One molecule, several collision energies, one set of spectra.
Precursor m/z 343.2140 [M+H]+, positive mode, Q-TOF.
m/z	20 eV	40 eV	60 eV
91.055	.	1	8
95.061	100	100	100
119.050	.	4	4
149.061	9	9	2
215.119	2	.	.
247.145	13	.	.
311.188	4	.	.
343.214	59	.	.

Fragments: 247.145 C14H19N2O2+; 95.061 C5H7N2+
Formula: C19H26N4O2
Smiles: COCc1ccccc1C(=O)N1CCCN(Cc2cnn(C)c2)CC1
